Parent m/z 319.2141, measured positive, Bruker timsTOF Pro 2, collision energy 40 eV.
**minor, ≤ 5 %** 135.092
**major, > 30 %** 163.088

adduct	[M+H]+
formula	C17H26N4O2
fragments	163.088 C9H11N2O+; 135.092 C8H11N2+
groups	lactam; urea; pyridine; piperazine
smiles	Cc1cc(C)c(NC(=O)N2CCNC(=O)C2CC(C)C)c(C)n1
